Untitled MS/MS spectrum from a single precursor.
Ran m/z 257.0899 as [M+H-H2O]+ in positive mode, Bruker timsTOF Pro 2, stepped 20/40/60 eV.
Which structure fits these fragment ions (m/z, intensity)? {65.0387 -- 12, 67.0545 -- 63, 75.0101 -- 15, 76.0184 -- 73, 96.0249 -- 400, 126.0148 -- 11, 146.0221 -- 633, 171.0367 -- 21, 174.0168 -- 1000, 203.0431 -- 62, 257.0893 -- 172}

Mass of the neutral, [M+H-H2O]+ basis: 257.0899 + 17.0033 = 274.0932 Da
The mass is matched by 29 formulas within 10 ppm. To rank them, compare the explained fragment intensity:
C12H13F3N2O2 +1.0 ppm, 100%
C10H10N8O2 +1.9 ppm, 82%
C10H18N4OS2 +3.6 ppm, 82%
In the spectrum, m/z 171.0367 is attributed to C7H5F2N2O+ from C12H13F3N2O2, which C10H10N8O2 cannot reproduce.
Result: C12H13F3N2O2 explains the most MS/MS signal at +1.0 ppm, RDBE 6.
How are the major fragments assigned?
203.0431 C8H6F3N2O+, loss of C4H6
174.0168 C7H3F3NO+, loss of C5H9N
146.0221 C6H3F3N+, loss of C6H9NO
76.0184 C5H2N+, loss of C7H10F3NO
67.0545 C5H7+, loss of C7H5F3N2O
Result: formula C12H13F3N2O2, SMILES O=C(NCC(O)C1CC1)c1cccnc1C(F)(F)F
